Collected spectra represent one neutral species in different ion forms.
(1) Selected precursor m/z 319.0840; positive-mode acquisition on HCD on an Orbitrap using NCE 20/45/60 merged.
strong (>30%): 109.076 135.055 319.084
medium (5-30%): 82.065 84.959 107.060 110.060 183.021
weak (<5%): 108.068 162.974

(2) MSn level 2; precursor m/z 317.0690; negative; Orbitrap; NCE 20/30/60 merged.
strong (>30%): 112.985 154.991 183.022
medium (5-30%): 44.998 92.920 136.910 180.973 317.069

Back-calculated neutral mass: 318.0767 from 319.0840 as [M+H]+; 318.0763 from 317.0690 as [M-H]-.
Question: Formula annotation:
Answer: C16H15ClN2O3
Question: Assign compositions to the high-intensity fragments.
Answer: from the [M+H]+ precursor, 183.021 C9H8ClO2+; 135.055 C7H7N2O+; 109.076 C6H9N2+; 108.068 C6H8N2+; 107.060 C6H7N2+
Question: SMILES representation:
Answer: Cc1ccncc1NC(=O)Cc1cc(Cl)c2c(c1)OCCO2
